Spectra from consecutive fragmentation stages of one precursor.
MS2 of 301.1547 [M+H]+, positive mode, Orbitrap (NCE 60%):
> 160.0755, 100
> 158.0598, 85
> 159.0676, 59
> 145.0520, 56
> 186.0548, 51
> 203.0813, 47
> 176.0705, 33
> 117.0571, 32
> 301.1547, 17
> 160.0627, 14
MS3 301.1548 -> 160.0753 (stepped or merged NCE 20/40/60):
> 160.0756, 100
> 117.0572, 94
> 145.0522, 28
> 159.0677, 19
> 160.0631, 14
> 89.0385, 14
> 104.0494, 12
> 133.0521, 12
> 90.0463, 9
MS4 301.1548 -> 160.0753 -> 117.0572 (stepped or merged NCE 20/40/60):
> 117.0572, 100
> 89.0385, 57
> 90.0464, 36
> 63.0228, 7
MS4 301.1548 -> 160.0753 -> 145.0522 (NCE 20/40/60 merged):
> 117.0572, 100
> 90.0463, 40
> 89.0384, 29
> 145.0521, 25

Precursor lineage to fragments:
C17H21N2O3+ -(C7H11NO2)-> C10H10NO+ -(C2H3O)-> C8H7N+
C17H21N2O3+ -(C7H11NO2)-> C10H10NO+ -(CH3)-> C9H7NO+
1. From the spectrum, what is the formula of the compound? C17H20N2O3
2. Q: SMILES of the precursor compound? COc1ccc2nccc(C(=O)NCC3CCOCC3)c2c1
